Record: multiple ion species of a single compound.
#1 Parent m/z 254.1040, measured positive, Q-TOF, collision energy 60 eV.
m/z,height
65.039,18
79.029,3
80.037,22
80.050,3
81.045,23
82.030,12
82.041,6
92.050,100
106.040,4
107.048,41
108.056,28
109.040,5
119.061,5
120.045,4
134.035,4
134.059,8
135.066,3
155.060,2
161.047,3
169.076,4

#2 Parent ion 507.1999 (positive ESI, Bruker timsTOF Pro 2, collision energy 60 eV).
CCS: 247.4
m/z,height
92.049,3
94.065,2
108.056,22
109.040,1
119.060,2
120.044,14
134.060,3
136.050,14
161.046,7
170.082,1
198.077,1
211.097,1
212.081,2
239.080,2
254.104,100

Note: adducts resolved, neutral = 253.0967 from 254.1040 as [M+H]+, 253.0963 from 507.1999 as [2M+H]+.
State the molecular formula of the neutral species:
C13H11N5O
Peak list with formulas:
from the [2M+H]+ precursor, 254.104 C13H12N5O+; 161.046 C7H5N4O+; 120.044 C7H6NO+
Please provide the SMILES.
Cc1cncc(C(=O)Nc2ccc3nncn3c2)c1
